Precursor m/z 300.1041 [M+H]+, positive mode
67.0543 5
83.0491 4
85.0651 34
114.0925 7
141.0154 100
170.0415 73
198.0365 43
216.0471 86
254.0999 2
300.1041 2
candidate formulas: C14H15F2NO4 (-0.3 ppm), C12H17F4NOS (+0.4 ppm), C8H16F2N5O3P (+3.1 ppm); 38 CHNOPSFCl formulas within 10 ppm
formula: C14H15F2NO4
fragments: 216.0471 C9H8F2NO3+, 198.0365 C9H6F2NO2+, 170.0415 C8H6F2NO+, 141.0154 C7H3F2O+, 114.0925 C6H12NO+, 85.0651 C5H9O+, 83.0491 C5H7O+, 67.0543 C5H7+
smiles: O=C(O)CN(C(=O)c1cc(F)ccc1F)C1CCOCC1
instrument: Bruker timsTOF Pro 2
collision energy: 20 eV
ccs: 158.8
